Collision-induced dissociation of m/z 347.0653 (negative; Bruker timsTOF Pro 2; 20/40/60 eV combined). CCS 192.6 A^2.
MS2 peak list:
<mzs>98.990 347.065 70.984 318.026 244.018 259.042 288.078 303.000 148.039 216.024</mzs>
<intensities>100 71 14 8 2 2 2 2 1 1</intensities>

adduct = [M-H]-
formula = C15H16N4O2S2
smiles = CCOc1ccc(-c2nc(CSc3nnc[nH]3)cs2)cc1OC
name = 3-({[2-(4-ethoxy-3-methoxyphenyl)-1,3-thiazol-4-yl]methyl}sulfanyl)-4H-1,2,4-triazole
